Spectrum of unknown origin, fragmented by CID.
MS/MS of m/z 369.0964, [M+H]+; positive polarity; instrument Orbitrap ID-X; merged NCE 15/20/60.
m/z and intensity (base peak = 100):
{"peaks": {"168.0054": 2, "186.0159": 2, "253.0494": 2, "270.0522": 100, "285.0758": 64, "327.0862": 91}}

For [M+H]+ the neutral molecule weighs 369.0964 - 1.0073 = 368.0891.
Tolerance 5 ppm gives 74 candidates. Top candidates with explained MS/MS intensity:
C18H18F2O4S -0.7 ppm, 99%
C12H17F5O7 -0.9 ppm, 99%
C20H16O7 -1.3 ppm, 100%
C14H17N4O6P +1.5 ppm, 100%
C12H19F2N4O3PS +2.1 ppm, 100%
Tied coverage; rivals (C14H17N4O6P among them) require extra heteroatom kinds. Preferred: C20H16O7, -1.3 ppm, RDBE 13.
How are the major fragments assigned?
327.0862 C18H15O6+, loss of ketene (C2H2O)
285.0758 C16H13O5+, loss of C4H4O2
These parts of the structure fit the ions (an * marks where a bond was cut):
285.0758 *Oc1cc(O*)c2c(=O)cc(-c3ccccc3)oc2c1OC
Output: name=5,7-Diacetoxy-8-methoxyflavone; formula=C20H16O7; smiles=c1cccc(-c2cc(=O)c3c(OC(C)=O)cc(OC(C)=O)c(OC)c3o2)c1
